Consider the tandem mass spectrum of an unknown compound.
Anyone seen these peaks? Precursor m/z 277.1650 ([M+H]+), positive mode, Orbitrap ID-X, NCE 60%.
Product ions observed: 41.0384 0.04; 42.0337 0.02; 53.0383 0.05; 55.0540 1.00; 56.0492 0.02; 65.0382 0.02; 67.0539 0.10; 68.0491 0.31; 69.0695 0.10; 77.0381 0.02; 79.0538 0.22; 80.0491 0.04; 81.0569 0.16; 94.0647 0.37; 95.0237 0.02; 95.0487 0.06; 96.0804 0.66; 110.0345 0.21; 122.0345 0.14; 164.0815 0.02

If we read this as [M+H]+, the neutral should be 277.1650 - 1.0073 = 276.1577 Da.
Of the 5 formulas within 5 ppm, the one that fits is C14H20N4O2 (-3.3 ppm, RDBE 7).
Here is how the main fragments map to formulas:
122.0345 C5H4N3O+, loss of C9H17NO
110.0345 C4H4N3O+, loss of C10H17NO
96.0804 C6H10N+, loss of C8H11N3O2
94.0647 C6H8N+, loss of C8H13N3O2
81.0569 C5H7N+, loss of C9H14N3O2
79.0538 C6H7+, loss of C8H14N4O2
69.0695 C5H9+, loss of C9H12N4O2
68.0491 C4H6N+, loss of C10H15N3O2
55.0540 C4H7+, loss of C10H14N4O2
Compound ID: N-[1-(cyclopropylmethyl)-1H-pyrazol-4-yl]-7-hydroxy-5-azaspiro[2.4]heptane-5-carboxamide; molecular formula C14H20N4O2; SMILES O=C(Nc1cnn(CC2CC2)c1)N1CC(O)C2(CC2)C1
